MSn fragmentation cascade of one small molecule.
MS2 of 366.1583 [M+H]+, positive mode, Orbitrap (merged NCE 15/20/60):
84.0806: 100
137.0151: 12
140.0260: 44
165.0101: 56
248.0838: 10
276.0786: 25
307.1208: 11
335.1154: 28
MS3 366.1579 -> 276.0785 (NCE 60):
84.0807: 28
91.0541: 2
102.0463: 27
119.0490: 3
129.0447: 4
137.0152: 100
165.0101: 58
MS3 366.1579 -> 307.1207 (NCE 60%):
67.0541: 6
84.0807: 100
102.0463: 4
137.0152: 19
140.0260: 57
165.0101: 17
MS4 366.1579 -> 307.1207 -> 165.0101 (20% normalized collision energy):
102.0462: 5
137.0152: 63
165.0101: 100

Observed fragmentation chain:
C18H25ClN3O3+ -(C3H10N2O)-> C15H15ClNO2+
C18H25ClN3O3+ -(C2H5NO)-> C16H20ClN2O2+ -(C7H14N2O)-> C9H6ClO+
FORMULA: C18H24ClN3O3
NAME: 1-[3-(4-chlorophenyl)-3-acetamidopropanamido]-N-methylcyclopentane-1-carboxamide
SMILES: C(=O)(CC(NC(C)=O)c1ccc(Cl)cc1)NC1(C(=O)NC)CCCC1
